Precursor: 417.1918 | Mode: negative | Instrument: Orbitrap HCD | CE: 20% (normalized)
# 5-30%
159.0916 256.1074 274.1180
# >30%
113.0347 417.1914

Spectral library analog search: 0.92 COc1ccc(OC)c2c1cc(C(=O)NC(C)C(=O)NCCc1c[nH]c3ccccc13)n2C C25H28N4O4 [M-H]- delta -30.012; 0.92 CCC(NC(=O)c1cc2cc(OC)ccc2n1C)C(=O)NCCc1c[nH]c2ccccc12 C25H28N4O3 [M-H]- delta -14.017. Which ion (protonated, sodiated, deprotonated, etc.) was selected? [M-H]-. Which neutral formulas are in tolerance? C20H30F3N2O2P (-1.5 ppm), C14H24F2N10O3 (-2.4 ppm), C24H26N4O3 (-3.4 ppm); 60 CHNOPSFCl formulas within 5 ppm. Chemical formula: C24H26N4O3. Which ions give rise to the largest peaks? 274.1180 C14H16N3O3-; 256.1074 C14H14N3O2-; 113.0347 C4H5N2O2-. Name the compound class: Carboxylic acids and derivatives. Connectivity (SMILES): COc1ccc2c(c1)cc(C(=O)NC(C)C(=O)NCCc1c[nH]c3ccccc13)n2C.
